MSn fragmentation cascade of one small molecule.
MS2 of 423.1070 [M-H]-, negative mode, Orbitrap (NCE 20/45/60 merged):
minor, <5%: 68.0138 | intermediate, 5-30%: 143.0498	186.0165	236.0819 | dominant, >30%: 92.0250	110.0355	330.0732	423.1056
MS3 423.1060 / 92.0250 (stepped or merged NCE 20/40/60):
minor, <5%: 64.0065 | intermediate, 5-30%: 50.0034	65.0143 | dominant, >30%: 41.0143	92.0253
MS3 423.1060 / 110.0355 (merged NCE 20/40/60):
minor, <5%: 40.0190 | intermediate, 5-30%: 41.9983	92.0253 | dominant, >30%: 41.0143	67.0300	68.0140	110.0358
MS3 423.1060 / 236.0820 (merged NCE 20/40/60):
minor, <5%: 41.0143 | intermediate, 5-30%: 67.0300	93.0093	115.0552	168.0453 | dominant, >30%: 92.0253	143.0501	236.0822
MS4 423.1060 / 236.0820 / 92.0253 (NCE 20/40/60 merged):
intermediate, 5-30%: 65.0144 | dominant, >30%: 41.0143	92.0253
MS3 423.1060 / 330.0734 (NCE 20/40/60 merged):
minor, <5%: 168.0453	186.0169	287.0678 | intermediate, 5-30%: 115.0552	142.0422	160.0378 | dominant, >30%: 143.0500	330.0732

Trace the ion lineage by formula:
C22H14F3N4O2-, minus C18H12F3NO2 gives C4H2N3-
C22H14F3N4O2-, minus C18H10F3NO gives C4H4N3O-
C22H14F3N4O2-, minus C8H4F3NO gives C14H10N3O-, minus C10H8O gives C4H2N3-
Write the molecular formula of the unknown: C22H15F3N4O2. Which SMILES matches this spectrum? Nc1nccc(Oc2ccc3c(C(=O)Nc4cccc(C(F)(F)F)c4)cccc3c2)n1.
